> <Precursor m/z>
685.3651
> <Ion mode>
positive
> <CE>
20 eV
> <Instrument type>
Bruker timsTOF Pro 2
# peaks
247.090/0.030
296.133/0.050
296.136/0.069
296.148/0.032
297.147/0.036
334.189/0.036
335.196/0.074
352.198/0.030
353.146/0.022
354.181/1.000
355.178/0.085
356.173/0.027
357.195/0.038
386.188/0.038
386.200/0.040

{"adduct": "[2M+Na]+", "neutral_mass": "331.1896", "formula": "C18H25N3O3", "smiles": "Cc1cccc(OCCNC(=O)N2CCCC3C(=O)N(C)CC32)c1"}
